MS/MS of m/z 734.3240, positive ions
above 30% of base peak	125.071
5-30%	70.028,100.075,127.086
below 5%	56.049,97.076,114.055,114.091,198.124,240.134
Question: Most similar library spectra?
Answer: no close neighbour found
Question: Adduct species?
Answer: [M+H]+
Question: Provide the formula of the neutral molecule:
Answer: C40H49Cl2N5O4
Question: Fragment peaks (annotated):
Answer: 240.134 C11H18N3O3+, 198.124 C9H16N3O2+, 127.086 C6H11N2O+, 125.071 C6H9N2O+, 114.091 C6H12NO+, 100.075 C5H10NO+, 70.028 C3H4NO+, 56.049 C3H6N+
Question: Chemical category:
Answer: Stilbenes
Question: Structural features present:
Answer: amide, tertiary amine, urea, benzene ring, piperazine, morpholine, aryl chloride
Question: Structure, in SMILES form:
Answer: CCOc1cc(C(C)(C)C)ccc1C1=NC(C)(c2ccc(Cl)cc2)C(C)(c2ccc(Cl)cc2)N1C(=O)N1CCN(CC(=O)N2CCOCC2)CC1
Question: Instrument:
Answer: Orbitrap ID-X
Question: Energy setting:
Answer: NCE 60
